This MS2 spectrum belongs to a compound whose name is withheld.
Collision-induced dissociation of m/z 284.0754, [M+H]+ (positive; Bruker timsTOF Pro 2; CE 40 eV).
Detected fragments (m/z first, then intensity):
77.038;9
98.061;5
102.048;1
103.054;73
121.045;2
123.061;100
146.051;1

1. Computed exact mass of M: 283.0678
2. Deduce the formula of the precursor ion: C13H15FNO3S+
3. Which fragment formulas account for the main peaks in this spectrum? 123.061 C8H8F+, 103.054 C8H7+, 77.038 C6H5+
4. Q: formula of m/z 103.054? C8H7+
5. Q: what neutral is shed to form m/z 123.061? C5H7NO3S
6. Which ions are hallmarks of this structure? 77.038 = phenyl
7. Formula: C13H14FNO3S
8. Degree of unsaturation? 7
9. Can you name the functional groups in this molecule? sulfone, benzene ring, aryl fluoride
10. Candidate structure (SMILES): Cc1cc(CS(=O)(=O)C(C)c2ccc(F)cc2)on1
